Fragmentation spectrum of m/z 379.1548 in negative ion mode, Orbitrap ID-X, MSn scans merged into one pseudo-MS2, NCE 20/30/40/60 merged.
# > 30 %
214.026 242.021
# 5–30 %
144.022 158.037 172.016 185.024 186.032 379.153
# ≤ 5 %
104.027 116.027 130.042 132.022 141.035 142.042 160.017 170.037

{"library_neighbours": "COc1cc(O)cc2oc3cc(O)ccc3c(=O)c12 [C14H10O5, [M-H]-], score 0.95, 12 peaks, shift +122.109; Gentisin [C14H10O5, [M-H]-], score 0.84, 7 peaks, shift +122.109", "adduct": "[M-H]-", "neutral_mass": "380.1624", "formula": "C23H24O5", "fragments": "242.021 C13H6O5-, 214.026 C12H6O4-", "class": "Benzopyrans / 1-benzopyrans", "np_class": "Shikimates and Phenylpropanoids > Xanthones > Plant xanthones", "smiles": "CC(C)=CCCC(C)=CCOc1ccc2oc3cc(O)cc(O)c3c(=O)c2c1", "name": "7-[(2E)-3,7-dimethylocta-2,6-dienoxy]-1,3-dihydroxyxanthen-9-one", "main_genus": "Cratoxylum"}
